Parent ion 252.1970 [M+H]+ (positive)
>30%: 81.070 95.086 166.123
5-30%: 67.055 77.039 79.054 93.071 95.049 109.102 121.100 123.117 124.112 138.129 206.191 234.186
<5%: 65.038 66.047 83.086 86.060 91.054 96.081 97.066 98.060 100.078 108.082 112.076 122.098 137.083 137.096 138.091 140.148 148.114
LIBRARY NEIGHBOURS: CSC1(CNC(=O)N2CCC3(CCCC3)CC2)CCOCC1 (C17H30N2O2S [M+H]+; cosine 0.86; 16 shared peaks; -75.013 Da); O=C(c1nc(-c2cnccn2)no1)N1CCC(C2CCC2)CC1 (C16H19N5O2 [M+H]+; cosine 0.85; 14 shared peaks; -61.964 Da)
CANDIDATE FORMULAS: C12H26FNO3 (+0.2 ppm), C8H25N7S (+2.0 ppm), C15H25NO2 (+4.8 ppm); 5 CHNOPSFCl formulas within 10 ppm
FORMULA: C15H25NO2
FRAGMENTS: 206.191 C14H24N+; 166.123 C10H16NO+; 138.129 C9H16N+; 124.112 C8H14N+; 123.117 C9H15+; 95.086 C7H11+; 81.070 C6H9+; 79.054 C6H7+
SMILES: CC(O)(C(=O)N1CCC2(CCCC2)CC1)C1CC1
INSTRUMENT: Bruker timsTOF Pro 2
COLLISION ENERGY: 40 eV
CCS: 159.9
